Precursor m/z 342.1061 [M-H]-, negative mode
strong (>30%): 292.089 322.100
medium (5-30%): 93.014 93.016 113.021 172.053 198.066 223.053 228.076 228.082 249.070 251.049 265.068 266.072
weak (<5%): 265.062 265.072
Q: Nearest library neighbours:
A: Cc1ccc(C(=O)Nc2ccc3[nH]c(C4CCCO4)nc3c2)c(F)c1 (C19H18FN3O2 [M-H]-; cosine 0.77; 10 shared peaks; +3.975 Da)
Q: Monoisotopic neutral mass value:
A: 343.1132
Q: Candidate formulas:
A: C18H15F2N3O2 (+0.4 ppm), C11H20F6NO2P (-0.6 ppm), C24H13N3 (+7.1 ppm), C13H21F3NO4P (-7.7 ppm); 70 CHNOPSFCl formulas within 10 ppm
Q: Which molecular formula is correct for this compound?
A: C18H15F2N3O2
Q: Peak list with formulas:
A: 322.100 C18H13FN3O2-, 292.089 C17H11FN3O-, 113.021 C6H3F2-
Q: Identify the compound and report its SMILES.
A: O=C(Nc1ccc2[nH]c(C3CCCO3)nc2c1)c1c(F)cccc1F
Q: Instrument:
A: Bruker timsTOF Pro 2
Q: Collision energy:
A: 40 eV
Q: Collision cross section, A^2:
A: 178.7
